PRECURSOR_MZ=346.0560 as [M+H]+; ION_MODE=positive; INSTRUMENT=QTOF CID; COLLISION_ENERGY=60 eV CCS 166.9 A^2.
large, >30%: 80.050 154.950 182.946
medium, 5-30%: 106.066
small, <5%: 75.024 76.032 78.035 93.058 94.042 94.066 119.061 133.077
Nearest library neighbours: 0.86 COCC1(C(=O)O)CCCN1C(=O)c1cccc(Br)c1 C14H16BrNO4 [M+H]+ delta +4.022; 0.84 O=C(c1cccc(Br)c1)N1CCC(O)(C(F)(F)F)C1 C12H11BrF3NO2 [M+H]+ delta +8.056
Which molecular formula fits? C16H16BrN3O
Output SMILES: O=C(c1ccccc1Br)N1CCNC(c2cccnc2)C1
Compound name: 1-(2-bromobenzoyl)-3-(pyridin-3-yl)piperazine
